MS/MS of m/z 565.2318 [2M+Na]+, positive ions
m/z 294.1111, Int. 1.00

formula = C16H17NO3
fragments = 294.1111 C16H17NNaO3+
instrument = Bruker timsTOF Pro 2
collision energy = stepped 20/40/60 eV
ccs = 237.2
